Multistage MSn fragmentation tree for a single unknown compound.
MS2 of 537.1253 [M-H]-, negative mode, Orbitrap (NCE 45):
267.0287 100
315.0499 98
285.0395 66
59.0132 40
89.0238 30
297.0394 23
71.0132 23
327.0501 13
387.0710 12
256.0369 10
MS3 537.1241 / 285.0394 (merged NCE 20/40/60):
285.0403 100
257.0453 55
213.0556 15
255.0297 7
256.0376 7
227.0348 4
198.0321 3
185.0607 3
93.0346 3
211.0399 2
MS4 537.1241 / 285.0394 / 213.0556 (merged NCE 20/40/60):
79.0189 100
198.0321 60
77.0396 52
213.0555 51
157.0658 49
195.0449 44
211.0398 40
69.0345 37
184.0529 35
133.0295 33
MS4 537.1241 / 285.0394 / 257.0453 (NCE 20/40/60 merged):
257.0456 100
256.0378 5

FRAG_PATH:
C24H25O14-, minus C9H16O8 gives C15H9O6-, minus C2O3 gives C13H9O3-
C24H25O14-, minus C9H16O8 gives C15H9O6-, minus CO gives C14H9O5-
Formula	C24H26O14
Class	Organoheterocyclic compounds / Benzopyrans
Smiles	O=c1c2cc(O)ccc2oc2cc(O)c(C3OC(CO)C(O)C(O)C3OC3OCC(O)(CO)C3O)c(O)c12
Name	Sibiricaxanthone B
Reported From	Polygala sibirica, Polygala tenuifolia
